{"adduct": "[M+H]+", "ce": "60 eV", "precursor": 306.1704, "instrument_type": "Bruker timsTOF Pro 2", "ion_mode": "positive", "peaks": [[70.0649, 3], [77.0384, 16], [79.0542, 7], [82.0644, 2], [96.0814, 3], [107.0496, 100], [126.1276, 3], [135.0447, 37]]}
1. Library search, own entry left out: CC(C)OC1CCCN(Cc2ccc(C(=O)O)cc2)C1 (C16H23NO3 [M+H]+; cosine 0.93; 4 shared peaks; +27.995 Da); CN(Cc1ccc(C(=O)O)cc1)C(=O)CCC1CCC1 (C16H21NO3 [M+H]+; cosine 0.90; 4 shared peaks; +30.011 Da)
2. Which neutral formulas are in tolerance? C10H23N7O2S (-0.9 ppm), C17H23NO4 (+1.4 ppm), C10H20FN7O3 (+6.4 ppm), C15H22F3NO2 (+9.4 ppm); 18 CHNOPSFCl formulas within 10 ppm
3. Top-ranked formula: C17H23NO4
4. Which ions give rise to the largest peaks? 135.0447 C8H7O2+, 126.1276 C8H16N+, 107.0496 C7H7O+, 96.0814 C6H10N+, 79.0542 C6H7+, 77.0384 C6H5+
5. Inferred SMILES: CC1(C)CN(C(=O)Cc2ccc(C(=O)O)cc2)CC(C)(C)O1
